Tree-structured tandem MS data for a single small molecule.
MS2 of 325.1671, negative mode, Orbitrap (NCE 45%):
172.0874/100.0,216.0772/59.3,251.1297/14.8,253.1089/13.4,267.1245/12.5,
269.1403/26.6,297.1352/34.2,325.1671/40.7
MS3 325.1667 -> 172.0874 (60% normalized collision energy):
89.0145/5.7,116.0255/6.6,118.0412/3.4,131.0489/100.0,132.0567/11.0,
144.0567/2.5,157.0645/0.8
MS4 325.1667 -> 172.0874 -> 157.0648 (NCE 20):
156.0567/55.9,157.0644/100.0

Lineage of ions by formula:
C18H21N4O2- -(C8H11NO2)-> C10H10N3- -(CH3)-> C9H7N3-
{"adduct": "[M-H]-", "formula": "C18H22N4O2", "smiles": "O=C(c1ccnc2nc(CC3CC3)[nH]c12)N1CCOCC12CCC2"}
